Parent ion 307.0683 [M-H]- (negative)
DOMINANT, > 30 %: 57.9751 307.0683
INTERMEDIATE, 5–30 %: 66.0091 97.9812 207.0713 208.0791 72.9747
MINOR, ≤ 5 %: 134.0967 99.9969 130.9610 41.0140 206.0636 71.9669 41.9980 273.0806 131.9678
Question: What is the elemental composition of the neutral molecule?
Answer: C13H16N4OS2
Question: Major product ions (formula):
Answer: 208.0791 C11H14NOS-; 97.9812 C2N3S-; 57.9751 CNS-
Question: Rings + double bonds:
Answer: 8
Question: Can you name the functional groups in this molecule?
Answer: amide, thioether, benzene ring
Question: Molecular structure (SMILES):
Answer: CCc1cccc(C)c1NC(=O)CSc1nnc(N)s1
Question: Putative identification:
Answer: 2-[(5-amino-1,3,4-thiadiazol-2-yl)sulfanyl]-N-(2-ethyl-6-methylphenyl)acetamide
Question: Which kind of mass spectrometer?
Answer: Orbitrap ID-X
Question: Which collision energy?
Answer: NCE 20/30/60 merged
